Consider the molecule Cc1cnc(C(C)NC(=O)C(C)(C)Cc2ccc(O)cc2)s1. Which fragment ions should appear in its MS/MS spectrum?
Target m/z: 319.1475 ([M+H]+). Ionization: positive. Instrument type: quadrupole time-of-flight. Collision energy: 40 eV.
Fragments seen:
+++, >30%	107.0495 [C7H7O+]
++, 5-30%	121.0651; 126.0376 [C6H8NS+]; 149.0963 [C10H13O+]
+, <5%	73.0113; 77.0391 [C6H5+]
Collision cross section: 171.3
